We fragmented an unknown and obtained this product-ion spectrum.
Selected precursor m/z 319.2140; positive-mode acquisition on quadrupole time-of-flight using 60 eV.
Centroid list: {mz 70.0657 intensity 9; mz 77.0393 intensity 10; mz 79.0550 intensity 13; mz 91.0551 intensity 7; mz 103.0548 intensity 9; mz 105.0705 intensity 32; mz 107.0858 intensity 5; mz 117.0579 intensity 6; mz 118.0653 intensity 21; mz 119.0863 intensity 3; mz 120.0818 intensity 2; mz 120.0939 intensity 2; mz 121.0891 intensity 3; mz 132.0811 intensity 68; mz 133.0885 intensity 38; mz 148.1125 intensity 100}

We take [M+H]+, so the intact neutral weighs 319.2140 - 1.0073 = 318.2067 Da.
Searched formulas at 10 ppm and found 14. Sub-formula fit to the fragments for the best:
C10H26N10S +1.5 ppm, 69%
C17H26N4O2 +3.6 ppm, 100%
C12H24F2N8 -7.8 ppm, 70%
C10H23FN10O +8.5 ppm, 70%
C22H26N2 -9.0 ppm, 100%
The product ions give C17H26N4O2 and C22H26N2 the same support; formula: C17H26N4O2 (+3.6 ppm, RDBE 7).
Explaining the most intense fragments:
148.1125 C10H14N+, loss of C7H13N3O2
133.0885 C9H11N+, loss of C8H16N3O2
132.0811 C9H10N+, loss of C8H17N3O2
118.0653 C8H8N+, loss of C9H19N3O2
105.0705 C8H9+, loss of C9H18N4O2
77.0393 C6H5+, loss of C11H22N4O2; phenyl
70.0657 C4H8N+, loss of C13H19N3O2; pyrrolinium (proline/pyrrolidine immonium)
Structure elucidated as CNC(=O)C1CCCN1C(=O)NCc1ccc(C)cc1N(C)C; its formula is C17H26N4O2.
